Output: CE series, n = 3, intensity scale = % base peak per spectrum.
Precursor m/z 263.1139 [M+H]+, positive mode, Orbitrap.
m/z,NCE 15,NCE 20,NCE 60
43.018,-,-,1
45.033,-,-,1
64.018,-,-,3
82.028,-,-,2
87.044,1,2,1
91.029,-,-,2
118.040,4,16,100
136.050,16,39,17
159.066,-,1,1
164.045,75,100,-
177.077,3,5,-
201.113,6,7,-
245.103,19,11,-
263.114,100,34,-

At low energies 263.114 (C12H15N4O3+) dominates the spectrum; 118.040 (C6H4N3+) does so at high energies.
{"fragments": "245.103 C12H13N4O2+, 118.040 C6H4N3+", "formula": "C12H14N4O3", "smiles": "CN(CCCC(=O)O)C(=O)c1ncnc2[nH]ccc12"}
